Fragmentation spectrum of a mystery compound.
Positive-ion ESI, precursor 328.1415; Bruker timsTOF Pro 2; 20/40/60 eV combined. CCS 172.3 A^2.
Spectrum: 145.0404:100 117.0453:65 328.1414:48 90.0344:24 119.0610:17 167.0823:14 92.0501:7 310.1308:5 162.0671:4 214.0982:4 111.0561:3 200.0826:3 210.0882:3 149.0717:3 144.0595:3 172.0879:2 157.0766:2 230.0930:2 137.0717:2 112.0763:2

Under [M+H]+, neutral M equals 328.1415 - 1.0073 = 327.1342 Da.
Tolerance 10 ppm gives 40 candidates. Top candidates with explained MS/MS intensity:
C16H17N5O3 +3.3 ppm, 99%
C11H18ClN9O +5.9 ppm, 98%
C10H18N9O2P +6.5 ppm, 99%
Parsimony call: C16H17N5O3 (+3.3 ppm, RDBE 11) beats C10H18N9O2P, which covers the fragments equally but needs more heteroatom kinds.
So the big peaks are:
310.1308 C16H16N5O2+, loss of water (H2O)
214.0982 C12H12N3O+, loss of C4H6N2O2
167.0823 C8H11N2O2+, loss of C8H7N3O
162.0671 C8H8N3O+, loss of C8H10N2O2
145.0404 C8H5N2O+, loss of C8H13N3O2
119.0610 C7H7N2+, loss of C9H11N3O3
117.0453 C7H5N2+, loss of C9H13N3O3
Parts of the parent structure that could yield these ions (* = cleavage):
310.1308 *CC(NC(=O)c1ncc2ccccn12)C(C*)Oc1cnn(C)c1
167.0823 *C1COCC1Oc1cnn(C)c1
162.0671 *NC(=O)c1ncc2ccccn12
145.0404 *C(=O)c1ncc2ccccn12
The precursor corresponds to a C16H17N5O3 species with structure Cn1cc(OC2COCC2NC(=O)c2ncc3ccccn23)cn1.
